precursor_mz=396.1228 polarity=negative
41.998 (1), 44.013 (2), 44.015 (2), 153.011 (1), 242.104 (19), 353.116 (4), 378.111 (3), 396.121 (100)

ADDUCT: [M-H]-
FORMULA: C20H20ClN5O2
FRAGMENTS: 353.116 C19H18ClN4O-, 242.104 C12H12N5O-
GROUPS: amide, phenol, benzene ring, pyrimidine, aryl chloride
SMILES: NC(=O)c1cnc(NCCc2ccc(O)c(Cl)c2)nc1NCc1ccccc1
INSTRUMENT: Orbitrap ID-X
COLLISION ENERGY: NCE 20
